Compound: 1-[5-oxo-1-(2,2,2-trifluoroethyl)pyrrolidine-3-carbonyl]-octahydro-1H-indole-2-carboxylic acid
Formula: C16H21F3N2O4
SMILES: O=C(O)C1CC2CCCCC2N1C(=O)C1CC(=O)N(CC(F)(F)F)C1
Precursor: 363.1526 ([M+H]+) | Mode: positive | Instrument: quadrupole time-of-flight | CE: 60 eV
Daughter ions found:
124.1133=100% C8H14N+; 81.0710=29% C6H9+; 110.0222=24% C3H3F3N+; 79.0553=19%; 146.0419=16%; 166.0480=15% C6H7F3NO+; 138.0532=15% C5H7F3N+; 107.0865=14%; 112.0380=10% C3H5F3N+; 96.0455=5%; 82.0664=5% C5H8N+; 91.0551=5%; 91.0366=4%; 83.0115=4% C2H2F3+; 77.0399=4%; 98.0402=4%; 118.0470=3% C5H6F2N+; 92.0310=3% C3H4F2N+; 170.1182=3% C9H16NO2+
